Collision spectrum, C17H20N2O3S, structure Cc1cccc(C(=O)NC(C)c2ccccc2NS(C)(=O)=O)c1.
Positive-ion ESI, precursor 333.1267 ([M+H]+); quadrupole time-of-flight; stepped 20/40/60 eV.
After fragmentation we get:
Big peaks (> 30 %): [119.072]
Mid-size peaks (5–30 %): [91.055 118.066 136.076 198.059]
Small peaks (≤ 5 %): [104.050]
Collision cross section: 178.7
